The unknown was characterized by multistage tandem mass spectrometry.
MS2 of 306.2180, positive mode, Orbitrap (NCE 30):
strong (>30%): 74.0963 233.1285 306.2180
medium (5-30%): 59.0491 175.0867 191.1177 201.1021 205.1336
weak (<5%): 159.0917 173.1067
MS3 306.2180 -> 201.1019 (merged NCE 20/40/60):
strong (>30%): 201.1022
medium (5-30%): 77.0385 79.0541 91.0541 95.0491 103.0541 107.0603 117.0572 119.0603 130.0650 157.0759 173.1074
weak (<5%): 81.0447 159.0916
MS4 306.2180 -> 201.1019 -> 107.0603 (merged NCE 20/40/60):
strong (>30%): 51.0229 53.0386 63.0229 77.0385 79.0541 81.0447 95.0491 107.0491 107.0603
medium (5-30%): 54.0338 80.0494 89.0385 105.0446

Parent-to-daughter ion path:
C17H28N3O2+ -(C5H15NO)-> C12H13N2O+ -(C6H6O)-> C6H7N2+
ADDUCT: [M+H]+
FORMULA: C17H27N3O2
SMILES: CCN(CC)C(=O)C1C2CCC1(c1ccnn1CCOC)C2
NAME: N,N-diethyl-1-[1-(2-methoxyethyl)-1H-pyrazol-5-yl]bicyclo[2.1.1]hexane-5-carboxamide
